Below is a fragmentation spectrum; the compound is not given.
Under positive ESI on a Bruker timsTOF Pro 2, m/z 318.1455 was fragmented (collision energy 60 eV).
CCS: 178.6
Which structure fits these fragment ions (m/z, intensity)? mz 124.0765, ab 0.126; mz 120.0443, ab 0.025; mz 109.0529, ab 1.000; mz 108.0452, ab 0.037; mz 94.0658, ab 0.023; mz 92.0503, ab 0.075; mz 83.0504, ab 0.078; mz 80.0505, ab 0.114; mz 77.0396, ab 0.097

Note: [M+H]+ assumed; M = 318.1455 - 1.0073 = 317.1382 Da.
Of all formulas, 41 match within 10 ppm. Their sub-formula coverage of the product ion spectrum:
C9H19N9O2S -0.1 ppm, 100%
C13H20FN3O5 -1.5 ppm, 100%
C16H19N3O4 +2.1 ppm, 100%
C14H24NO5P -3.1 ppm, 100%
C11H20ClN7O2 +4.8 ppm, 100%
Rather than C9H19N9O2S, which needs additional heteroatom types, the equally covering C16H19N3O4 is selected (+2.1 ppm, RDBE 9).
Fragment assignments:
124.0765 C7H10NO+, loss of C9H10N2O3
109.0529 C6H7NO+, loss of C10H13N2O3
108.0452 C6H6NO+, loss of C10H14N2O3
92.0503 C6H6N+, loss of C10H14N2O4
83.0504 C5H7O+, loss of C11H13N3O3
80.0505 C5H6N+, loss of C11H14N2O4
77.0396 C6H5+, loss of C10H15N3O4; phenyl
Rough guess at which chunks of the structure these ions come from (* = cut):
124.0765 *Nc1ccccc1OC
109.0529 *Nc1ccccc1O*
108.0452 *Nc1ccccc1O*
92.0503 *Nc1ccccc1*
Compound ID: N-(2-methoxyphenyl)-2-[5-(oxan-4-yl)-1,2,4-oxadiazol-3-yl]acetamide; molecular formula C16H19N3O4; SMILES COc1ccccc1NC(=O)Cc1noc(C2CCOCC2)n1
